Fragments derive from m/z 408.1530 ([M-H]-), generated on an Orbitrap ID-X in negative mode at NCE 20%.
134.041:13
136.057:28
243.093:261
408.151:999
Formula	C23H21F2N3O2
Rdbe	14
Groups	amide; benzene ring; pyridine; aryl fluoride
Smiles	Cc1cc(CNC(=O)c2cncc(C(=O)NCc3ccc(F)c(C)c3)c2)ccc1F
